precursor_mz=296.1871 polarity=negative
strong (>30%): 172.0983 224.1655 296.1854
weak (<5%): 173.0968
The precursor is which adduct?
[M-H]-
Neutral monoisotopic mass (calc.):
297.1940
Which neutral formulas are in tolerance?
C9H27N7O2S (-1.1 ppm), C16H27NO4 (+1.2 ppm), C11H28ClN5O2 (+4.1 ppm), C17H28FNS (+5.8 ppm), C9H24FN7O3 (+6.4 ppm); 12 CHNOPSFCl formulas within 10 ppm
Formula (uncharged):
C16H27NO4
Write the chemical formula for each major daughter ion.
224.1655 C13H22NO2-, 172.0983 C8H14NO3-
Equivalents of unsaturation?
4
Please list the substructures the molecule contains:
carboxylic acid, amide
Connectivity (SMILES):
O=C(O)CCN(C(=O)CC1CCCCC1)C1CCOCC1
Instrument:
Bruker timsTOF Pro 2
Energy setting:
20 eV
CCS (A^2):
189.0
